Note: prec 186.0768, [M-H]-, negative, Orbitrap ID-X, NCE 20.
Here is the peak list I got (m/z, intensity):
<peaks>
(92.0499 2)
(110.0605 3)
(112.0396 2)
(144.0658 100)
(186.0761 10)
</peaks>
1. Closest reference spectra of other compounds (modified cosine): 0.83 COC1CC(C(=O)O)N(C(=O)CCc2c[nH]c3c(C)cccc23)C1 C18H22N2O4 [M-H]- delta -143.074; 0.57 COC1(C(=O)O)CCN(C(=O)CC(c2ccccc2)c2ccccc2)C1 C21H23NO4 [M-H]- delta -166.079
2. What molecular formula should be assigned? C8H13NO4
3. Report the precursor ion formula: C8H12NO4-
4. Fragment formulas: 144.0658 C6H10NO3-
5. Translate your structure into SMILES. COC1CC(C(=O)O)N(C(C)=O)C1
